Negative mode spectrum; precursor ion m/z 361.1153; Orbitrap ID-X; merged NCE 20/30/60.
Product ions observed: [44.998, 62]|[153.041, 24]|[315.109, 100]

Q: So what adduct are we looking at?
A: [M+HCOO]-
Q: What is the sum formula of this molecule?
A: C15H16N4O4
Q: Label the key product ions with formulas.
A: 315.109 C15H15N4O4-
Q: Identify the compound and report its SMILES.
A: COc1nc(CNC(=O)c2ccc(C(C)=O)cc2)nc(OC)n1
